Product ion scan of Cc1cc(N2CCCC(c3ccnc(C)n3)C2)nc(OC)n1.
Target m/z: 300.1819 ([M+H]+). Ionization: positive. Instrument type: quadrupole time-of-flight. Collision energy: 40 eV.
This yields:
strong (>30%): 123.0557 146.0842 161.1078 300.1825
medium (5-30%): 120.0811 132.0682 133.0766 135.0921 140.0822 145.0766 149.1077 152.0824 166.0977 178.0978 206.1284
weak (<5%): 93.0699 159.0917 175.1234 227.1300
Collision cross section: 168.9
